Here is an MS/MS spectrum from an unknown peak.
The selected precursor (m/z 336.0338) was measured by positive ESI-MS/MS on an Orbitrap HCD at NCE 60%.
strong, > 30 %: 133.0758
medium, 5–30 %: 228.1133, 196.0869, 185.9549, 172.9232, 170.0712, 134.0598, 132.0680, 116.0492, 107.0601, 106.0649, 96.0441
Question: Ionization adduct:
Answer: [M+H]+
Question: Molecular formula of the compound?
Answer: C14H14BrN3O2
Question: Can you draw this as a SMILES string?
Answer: CN(C(=O)c1ccc(Br)o1)C1CN(c2ccccn2)C1
